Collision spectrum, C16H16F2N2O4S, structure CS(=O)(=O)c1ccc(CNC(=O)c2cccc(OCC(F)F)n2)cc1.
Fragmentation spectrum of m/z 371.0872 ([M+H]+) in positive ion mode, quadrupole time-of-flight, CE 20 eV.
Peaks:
107.0498 (359)
158.0421 (80) C7H6F2NO+
169.0323 (654) C8H9O2S+
186.0367 (147)
371.0881 (1000) C16H17F2N2O4S+
CCS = 194.5
